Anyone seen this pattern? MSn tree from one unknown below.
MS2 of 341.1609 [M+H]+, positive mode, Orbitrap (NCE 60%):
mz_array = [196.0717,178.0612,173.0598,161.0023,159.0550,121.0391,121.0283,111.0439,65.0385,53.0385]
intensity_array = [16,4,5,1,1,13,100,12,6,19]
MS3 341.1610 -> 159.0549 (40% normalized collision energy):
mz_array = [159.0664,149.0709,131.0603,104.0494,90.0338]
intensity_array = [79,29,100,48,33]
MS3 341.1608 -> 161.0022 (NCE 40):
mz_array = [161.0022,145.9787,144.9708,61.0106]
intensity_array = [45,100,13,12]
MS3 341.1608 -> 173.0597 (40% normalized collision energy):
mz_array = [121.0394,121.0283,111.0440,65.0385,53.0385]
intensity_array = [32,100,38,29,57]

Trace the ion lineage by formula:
C18H21N4O3+ -(C7H12N4O)-> C11H9O2+
1. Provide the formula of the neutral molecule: C18H20N4O3
2. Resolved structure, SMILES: C#CCCOc1ccc(C(=O)Nc2c(C(N)=O)n[nH]c2C(C)C)cc1
